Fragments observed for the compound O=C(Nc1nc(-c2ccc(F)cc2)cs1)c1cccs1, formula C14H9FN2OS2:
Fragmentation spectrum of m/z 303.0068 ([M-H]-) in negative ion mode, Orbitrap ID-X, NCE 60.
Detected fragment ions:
- dominant: 82.9955 [C4H3S-]	150.9995
- intermediate: 192.0154 [C9H5FN2S-]
- minor: 56.9799
